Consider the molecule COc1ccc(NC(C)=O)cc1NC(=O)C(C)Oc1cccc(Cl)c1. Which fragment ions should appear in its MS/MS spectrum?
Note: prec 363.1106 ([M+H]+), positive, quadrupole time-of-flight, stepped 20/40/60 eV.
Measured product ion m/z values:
strong (>30%): 155.026 181.098
medium (5-30%): 91.055 107.061 108.069 111.000 120.057 124.063 139.087 140.071 207.113
